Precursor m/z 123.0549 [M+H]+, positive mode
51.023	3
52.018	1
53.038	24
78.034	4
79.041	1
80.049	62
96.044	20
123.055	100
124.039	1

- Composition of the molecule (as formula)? C6H6N2O
- Parent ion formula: C6H7N2O+
- Major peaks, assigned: 80.049 C5H6N+; 78.034 C5H4N+
- What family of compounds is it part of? Organoheterocyclic compounds > Pyridines and derivatives > Pyridinecarboxylic acids and derivatives
- NP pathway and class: Alkaloids / Nicotinic acid alkaloids / Pyridine alkaloids
- Give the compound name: nicotinamide
- Inferred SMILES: NC(=O)c1cccnc1
- Which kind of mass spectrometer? Orbitrap ID-X, MSn scans merged into one pseudo-MS2
- Energy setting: stepped or merged NCE 20/40/45/60
